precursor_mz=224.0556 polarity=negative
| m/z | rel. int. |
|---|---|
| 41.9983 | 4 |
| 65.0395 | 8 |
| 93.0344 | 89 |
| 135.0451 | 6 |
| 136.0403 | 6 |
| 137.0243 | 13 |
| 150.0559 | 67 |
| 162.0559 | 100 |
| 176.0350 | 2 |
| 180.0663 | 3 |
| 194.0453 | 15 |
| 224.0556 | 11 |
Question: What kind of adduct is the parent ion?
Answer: [M-H]-
Question: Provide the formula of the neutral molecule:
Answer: C10H11NO5
Question: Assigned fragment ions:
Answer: 194.0453 C9H8NO4-; 162.0559 C9H8NO2-; 150.0559 C8H8NO2-; 93.0344 C6H5O-; 65.0395 C5H5-
Question: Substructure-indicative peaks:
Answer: 41.9983 = cyanate
Question: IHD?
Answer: 6
Question: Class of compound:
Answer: Benzenoids > Benzene and substituted derivatives > Benzoic acids and derivatives
Question: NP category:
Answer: Amino acids and Peptides > Small peptides > Dipeptides
Question: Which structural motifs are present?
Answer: carboxylic acid, amide, phenol, alcohol, benzene ring
Question: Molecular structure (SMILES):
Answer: O=C(NC(CO)C(=O)O)c1ccccc1O
Question: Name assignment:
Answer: Madurastatin B2
Question: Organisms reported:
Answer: Actinomadura madurae
Question: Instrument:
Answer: Orbitrap ID-X, MSn scans merged into one pseudo-MS2
Question: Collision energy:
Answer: merged NCE 20/30/40/60
